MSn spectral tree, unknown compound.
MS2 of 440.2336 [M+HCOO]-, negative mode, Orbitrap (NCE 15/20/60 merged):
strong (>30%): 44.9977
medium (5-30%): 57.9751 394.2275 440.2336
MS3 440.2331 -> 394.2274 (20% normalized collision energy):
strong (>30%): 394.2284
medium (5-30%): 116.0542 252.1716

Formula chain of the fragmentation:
C20H34N5O4S- -(CH2O2)-> C19H32N5O2S-
Which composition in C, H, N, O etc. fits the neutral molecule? C19H33N5O2S. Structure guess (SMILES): CC(C)(C)c1nnc(CNC(=O)NCC2(N3CCOCC3)CCCCC2)s1.
